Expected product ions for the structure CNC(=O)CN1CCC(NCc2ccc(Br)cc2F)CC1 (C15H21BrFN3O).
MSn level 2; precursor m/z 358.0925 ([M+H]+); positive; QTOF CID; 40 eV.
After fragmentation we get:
strong (>30%): 96.0810
medium (5-30%): 155.1226 101.0711 102.0763 186.9563 84.0803 105.0702 155.1171 135.0475 241.1122 134.9550 180.0294 106.0633
weak (<5%): 256.0146
